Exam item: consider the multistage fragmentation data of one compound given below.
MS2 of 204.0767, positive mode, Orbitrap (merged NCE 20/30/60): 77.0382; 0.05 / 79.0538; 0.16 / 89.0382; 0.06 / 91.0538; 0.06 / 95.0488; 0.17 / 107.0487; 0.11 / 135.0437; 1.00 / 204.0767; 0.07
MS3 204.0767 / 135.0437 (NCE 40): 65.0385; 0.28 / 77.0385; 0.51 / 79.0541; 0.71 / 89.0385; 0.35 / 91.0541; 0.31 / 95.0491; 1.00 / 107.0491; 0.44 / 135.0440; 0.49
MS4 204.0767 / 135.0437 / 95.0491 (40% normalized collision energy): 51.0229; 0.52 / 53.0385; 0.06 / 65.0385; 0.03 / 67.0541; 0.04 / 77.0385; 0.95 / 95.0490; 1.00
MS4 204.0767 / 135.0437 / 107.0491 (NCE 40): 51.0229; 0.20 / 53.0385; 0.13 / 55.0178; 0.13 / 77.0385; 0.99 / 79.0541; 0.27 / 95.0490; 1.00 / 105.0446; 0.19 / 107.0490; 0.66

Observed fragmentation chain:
C10H10N3O2+, minus C2H3N3 gives C8H7O2+, minus C2O gives C6H7O+
C10H10N3O2+, minus C2H3N3 gives C8H7O2+, minus CO gives C7H7O+
Question: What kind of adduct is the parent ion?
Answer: [M+H]+
Question: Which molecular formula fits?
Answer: C10H9N3O2
Question: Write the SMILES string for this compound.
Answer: n1ccn(Cc2cccc(C(=O)O)c2)n1
